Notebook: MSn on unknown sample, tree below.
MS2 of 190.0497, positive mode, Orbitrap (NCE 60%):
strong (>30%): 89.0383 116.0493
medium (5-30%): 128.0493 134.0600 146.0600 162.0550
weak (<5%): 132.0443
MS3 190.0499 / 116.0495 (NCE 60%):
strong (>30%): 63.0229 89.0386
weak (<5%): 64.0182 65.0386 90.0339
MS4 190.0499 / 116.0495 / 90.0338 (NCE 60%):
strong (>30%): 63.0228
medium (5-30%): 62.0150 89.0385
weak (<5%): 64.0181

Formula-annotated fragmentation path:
C10H8NO3+, minus C2H2O3 gives C8H6N+, minus C2H2 gives C6H4N+
1. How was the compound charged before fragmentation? [M+H]+
2. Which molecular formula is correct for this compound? C10H7NO3
3. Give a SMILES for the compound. O=C(O)c1ncc2ccccc2c1O
